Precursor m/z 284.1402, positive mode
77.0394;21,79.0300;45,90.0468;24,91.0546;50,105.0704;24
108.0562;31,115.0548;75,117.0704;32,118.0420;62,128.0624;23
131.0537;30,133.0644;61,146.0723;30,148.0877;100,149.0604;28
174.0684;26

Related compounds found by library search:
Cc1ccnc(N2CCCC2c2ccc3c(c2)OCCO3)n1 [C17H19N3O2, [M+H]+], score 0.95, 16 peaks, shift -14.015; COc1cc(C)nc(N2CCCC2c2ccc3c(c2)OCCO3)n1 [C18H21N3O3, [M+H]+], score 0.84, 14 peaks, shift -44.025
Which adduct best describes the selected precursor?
[M+H]+
Mass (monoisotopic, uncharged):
283.1321
Give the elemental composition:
C16H17N3O2
Formula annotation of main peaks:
148.0877 C8H10N3+; 133.0644 C9H9O+; 118.0420 C6H4N3+; 117.0704 C9H9+; 115.0548 C9H7+; 108.0562 C5H6N3+; 91.0546 C7H7+; 79.0300 C4H3N2+
Elucidated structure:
c1cnc(N2CCCC2c2ccc3c(c2)OCCO3)nc1
MS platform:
Bruker timsTOF Pro 2
Energy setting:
60 eV
CCS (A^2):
161.4
